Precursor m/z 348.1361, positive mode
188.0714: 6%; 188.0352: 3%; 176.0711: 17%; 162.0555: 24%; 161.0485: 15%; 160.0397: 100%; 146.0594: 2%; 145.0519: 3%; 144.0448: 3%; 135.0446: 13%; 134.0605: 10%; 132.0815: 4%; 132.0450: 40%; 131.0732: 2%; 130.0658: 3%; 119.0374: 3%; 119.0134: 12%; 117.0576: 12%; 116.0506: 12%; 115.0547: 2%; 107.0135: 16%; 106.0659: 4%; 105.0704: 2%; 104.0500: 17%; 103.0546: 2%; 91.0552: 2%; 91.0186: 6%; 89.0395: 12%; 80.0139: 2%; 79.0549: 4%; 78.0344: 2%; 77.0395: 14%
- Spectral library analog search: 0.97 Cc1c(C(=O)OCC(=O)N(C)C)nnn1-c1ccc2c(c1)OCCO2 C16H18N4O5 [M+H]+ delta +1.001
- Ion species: [M+H]+
- Monoisotopic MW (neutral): 347.1281
- Which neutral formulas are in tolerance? C9H20ClF2N7O3 (+1.2 ppm), C17H18FN3O4 (+2.0 ppm), C10H26N3O6PS (+2.4 ppm), C12H27ClFN3OS2 (+5.8 ppm), C17H18F5NO (-5.9 ppm); 74 CHNOPSFCl formulas within 10 ppm
- Elemental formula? C17H18FN3O4
- Which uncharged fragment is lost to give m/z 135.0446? C9H12FN3O2
- Name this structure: (3-fluorocyclobutyl)methyl 1-(2,3-dihydro-1,4-benzodioxin-6-yl)-5-methyl-1H-1,2,3-triazole-4-carboxylate
- Any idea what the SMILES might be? Cc1c(C(=O)OCC2CC(F)C2)nnn1-c1ccc2c(c1)OCCO2
- Instrument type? Bruker timsTOF Pro 2
- Collision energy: 60 eV
- Collision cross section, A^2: 187.9
